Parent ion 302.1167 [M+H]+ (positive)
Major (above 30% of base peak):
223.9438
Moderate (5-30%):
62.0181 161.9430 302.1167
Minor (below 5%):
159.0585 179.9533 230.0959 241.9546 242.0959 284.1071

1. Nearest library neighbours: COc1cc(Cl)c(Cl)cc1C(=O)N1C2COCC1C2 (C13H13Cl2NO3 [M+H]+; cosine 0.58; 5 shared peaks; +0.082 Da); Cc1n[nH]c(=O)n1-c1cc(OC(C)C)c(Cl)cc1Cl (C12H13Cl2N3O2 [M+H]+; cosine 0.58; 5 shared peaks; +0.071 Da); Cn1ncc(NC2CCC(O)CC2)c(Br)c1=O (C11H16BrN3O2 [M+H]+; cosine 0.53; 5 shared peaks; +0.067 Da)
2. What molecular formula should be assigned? C12H19N3O4S
3. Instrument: Orbitrap ID-X
4. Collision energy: NCE 15%
